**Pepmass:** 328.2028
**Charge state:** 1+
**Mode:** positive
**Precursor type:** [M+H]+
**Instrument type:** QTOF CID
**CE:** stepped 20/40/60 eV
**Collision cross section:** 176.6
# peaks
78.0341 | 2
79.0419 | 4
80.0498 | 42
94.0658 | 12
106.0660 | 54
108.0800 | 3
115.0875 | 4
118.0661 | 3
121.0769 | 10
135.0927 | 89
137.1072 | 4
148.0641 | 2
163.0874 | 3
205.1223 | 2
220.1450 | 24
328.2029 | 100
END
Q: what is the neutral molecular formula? C19H25N3O2
In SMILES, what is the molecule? Cc1ccc(OC(C)CNC(=O)N(C)C(C)c2ccncc2)cc1
Q: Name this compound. 3-methyl-1-[2-(4-methylphenoxy)propyl]-3-[1-(pyridin-4-yl)ethyl]urea
